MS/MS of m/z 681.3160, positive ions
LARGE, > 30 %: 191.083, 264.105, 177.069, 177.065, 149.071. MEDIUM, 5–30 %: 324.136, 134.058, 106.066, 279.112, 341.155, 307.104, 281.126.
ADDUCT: [2M+H]+
FORMULA: C18H20N4O3
SMILES: NC(=O)NC(CC(=O)NC(C(N)=O)c1ccccc1)c1ccccc1
INSTRUMENT: Bruker timsTOF Pro 2
COLLISION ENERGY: 40 eV
CCS: 258.5
